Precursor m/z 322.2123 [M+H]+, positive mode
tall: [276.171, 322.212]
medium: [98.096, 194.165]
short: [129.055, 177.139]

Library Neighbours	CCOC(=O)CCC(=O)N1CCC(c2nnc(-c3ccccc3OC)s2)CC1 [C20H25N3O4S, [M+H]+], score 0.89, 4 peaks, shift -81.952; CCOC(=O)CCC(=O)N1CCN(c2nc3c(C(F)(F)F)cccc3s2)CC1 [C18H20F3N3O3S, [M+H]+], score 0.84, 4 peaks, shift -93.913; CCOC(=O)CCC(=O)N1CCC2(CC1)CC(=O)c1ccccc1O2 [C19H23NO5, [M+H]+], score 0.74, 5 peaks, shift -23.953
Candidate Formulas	C17H27N3O3 (-0.7 ppm), C11H28N7O2P (+2.5 ppm), C10H24FN9O2 (+4.1 ppm), C14H28FN3O4 (-4.2 ppm); 8 CHNOPSFCl formulas within 5 ppm
Formula	C17H27N3O3
Rdbe	6
Groups	ester, amide, piperidine, pyrazole
Smiles	CCOC(=O)CCC(=O)N1CCC(Cn2nc(C)cc2C)CC1
Instrument	Orbitrap ID-X
Collision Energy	NCE 20
